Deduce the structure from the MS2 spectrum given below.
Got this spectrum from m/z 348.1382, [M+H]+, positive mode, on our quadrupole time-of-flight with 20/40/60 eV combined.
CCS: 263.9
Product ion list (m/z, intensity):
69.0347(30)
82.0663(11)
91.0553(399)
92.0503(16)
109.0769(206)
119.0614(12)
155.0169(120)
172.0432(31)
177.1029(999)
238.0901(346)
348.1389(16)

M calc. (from [M+H]+): 348.1382 - 1.0073 = 347.1309 Da
Taking C17H21N3O3S from the 72 candidates at 10 ppm (+1.6 ppm error, RDBE 9).
With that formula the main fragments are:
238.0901 C12H16NO2S+, loss of C5H6N2O
177.1029 C10H13N2O+, loss of C7H9NO2S
172.0432 C7H10NO2S+, loss of C10H12N2O
155.0169 C7H7O2S+, loss of C10H15N3O
109.0769 C6H9N2+, loss of C11H13NO3S
91.0553 C7H7+, loss of C10H15N3O3S
Correct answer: Cc1ccc(S(=O)(=O)NC2(c3noc(C4CC4)n3)CCCC2)cc1 with formula C17H21N3O3S
